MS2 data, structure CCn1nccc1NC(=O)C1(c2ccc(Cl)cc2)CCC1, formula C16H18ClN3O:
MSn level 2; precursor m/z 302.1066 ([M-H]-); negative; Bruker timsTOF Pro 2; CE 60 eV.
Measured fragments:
strong (>30%): 101.0391 [C8H5-] 150.9952 [C8H4ClO-]
medium (5-30%): 108.0191 [C4H2N3O-]
weak (<5%): 108.0591 129.0688 [C10H9-] 137.0168
CCS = 173.1
